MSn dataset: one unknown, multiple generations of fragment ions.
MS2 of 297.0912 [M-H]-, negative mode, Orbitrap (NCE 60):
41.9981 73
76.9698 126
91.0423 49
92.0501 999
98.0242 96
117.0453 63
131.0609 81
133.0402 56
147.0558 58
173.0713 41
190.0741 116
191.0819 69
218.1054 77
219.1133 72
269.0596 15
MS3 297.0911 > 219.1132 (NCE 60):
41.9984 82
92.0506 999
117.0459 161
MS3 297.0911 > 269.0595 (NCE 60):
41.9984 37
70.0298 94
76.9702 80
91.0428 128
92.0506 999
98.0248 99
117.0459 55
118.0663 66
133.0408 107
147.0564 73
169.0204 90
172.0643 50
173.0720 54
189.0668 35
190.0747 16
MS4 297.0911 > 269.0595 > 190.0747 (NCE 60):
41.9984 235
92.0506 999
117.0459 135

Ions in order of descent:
C13H17N2O4S- -(CH2O2S)-> C12H15N2O2-
C13H17N2O4S- -(C2H4)-> C11H13N2O4S- -(CH3O2S)-> C10H10N2O2-
FORMULA: C13H18N2O4S
SMILES: CS(=O)(=O)Nc1ccc(C(=O)NCC2(O)CCC2)cc1
